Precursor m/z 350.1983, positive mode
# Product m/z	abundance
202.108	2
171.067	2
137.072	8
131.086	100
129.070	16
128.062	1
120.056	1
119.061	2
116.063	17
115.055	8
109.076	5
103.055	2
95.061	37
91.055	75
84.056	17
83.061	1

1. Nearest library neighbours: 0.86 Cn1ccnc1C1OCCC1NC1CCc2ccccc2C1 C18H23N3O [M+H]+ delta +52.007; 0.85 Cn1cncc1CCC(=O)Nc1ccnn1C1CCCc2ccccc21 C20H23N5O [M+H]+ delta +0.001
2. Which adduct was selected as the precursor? [M+H]+
3. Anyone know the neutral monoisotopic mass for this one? 349.1903
4. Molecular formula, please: C20H23N5O
5. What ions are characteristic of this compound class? 91.055 = benzyl/tropylium
6. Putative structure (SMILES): Cn1nccc1CCC(=O)Nc1ccnn1C1CCCc2ccccc21
7. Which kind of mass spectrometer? Bruker timsTOF Pro 2
8. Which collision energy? 60 eV
9. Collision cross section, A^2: 185.9
